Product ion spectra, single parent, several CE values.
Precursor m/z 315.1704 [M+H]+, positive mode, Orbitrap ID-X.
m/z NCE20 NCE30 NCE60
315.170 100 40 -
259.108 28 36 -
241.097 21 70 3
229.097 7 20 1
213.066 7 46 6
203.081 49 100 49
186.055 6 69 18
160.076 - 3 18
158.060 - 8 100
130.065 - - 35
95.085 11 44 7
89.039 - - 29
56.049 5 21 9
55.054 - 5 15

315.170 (C18H23N2O3+) is most intense at low collision energy but is overtaken by 158.060 (C10H8NO+) at high collision energy.
Annotate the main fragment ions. 259.108 C14H15N2O3+; 241.097 C14H13N2O2+; 229.097 C13H13N2O2+; 213.066 C12H9N2O2+; 203.081 C11H11N2O2+; 186.055 C11H8NO2+; 160.076 C10H10NO+; 158.060 C10H8NO+
What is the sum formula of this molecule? C18H22N2O3
Structure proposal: Cn1c(=O)cc(C(=O)NC2CCOC(C)(C)C2)c2ccccc21
